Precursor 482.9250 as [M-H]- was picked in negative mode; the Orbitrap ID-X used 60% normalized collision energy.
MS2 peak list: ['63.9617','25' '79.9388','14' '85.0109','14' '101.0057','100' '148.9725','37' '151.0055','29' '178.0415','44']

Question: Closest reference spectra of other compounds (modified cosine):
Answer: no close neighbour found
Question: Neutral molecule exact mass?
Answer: 483.9318
Question: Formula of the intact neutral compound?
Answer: C18H14BrClN2O3S2
Question: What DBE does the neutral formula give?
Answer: 12
Question: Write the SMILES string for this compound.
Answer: O=C(N=C1SC2CS(=O)(=O)CC2N1c1ccc(Cl)cc1)c1ccc(Br)cc1
